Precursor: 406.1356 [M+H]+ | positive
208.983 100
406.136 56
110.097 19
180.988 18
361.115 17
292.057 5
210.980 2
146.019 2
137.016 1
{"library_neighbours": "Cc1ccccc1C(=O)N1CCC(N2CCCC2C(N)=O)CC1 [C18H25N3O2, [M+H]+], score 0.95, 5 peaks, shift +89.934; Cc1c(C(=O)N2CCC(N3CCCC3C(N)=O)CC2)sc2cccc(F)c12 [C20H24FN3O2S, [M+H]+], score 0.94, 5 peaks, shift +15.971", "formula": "C20H24ClN3O2S", "precursor_ion": "C20H25ClN3O2S+", "neutral_losses": "CH3NO (formamide (or NH3 + CO)) to 361.115", "rdbe": "10", "smiles": "Cc1ccc2c(Cl)c(C(=O)N3CCC(N4CCCC4C(N)=O)CC3)sc2c1", "instrument": "Bruker timsTOF Pro 2", "collision_energy": "stepped 20/40/60 eV", "ccs": "199.9"}
